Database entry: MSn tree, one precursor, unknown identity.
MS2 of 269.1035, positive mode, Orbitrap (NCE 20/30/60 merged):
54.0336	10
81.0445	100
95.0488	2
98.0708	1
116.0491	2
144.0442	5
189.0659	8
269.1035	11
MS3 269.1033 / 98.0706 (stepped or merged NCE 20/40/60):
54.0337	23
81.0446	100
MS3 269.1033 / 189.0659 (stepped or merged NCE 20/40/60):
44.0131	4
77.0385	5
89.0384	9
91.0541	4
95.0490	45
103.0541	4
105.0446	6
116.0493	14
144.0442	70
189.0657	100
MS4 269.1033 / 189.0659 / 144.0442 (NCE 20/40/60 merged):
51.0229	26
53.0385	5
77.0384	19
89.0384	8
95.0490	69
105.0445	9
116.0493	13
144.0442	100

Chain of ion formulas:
C14H13N4O2+, minus C10H5NO2 gives C4H8N3+
C14H13N4O2+, minus C4H4N2 gives C10H9N2O2+, minus CH3NO gives C9H6NO+
1. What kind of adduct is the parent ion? [M+H]+
2. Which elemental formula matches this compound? C14H12N4O2
3. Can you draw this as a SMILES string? [nH]1cncc1CNC(=O)c1cc(-c2ccccc2)no1
